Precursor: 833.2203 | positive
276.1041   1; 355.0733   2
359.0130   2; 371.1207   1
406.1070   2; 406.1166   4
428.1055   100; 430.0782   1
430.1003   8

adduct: [2M+Na]+
formula: C19H20FN3O4S
instrument: Bruker timsTOF Pro 2
collision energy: 40 eV
ccs: 264.7
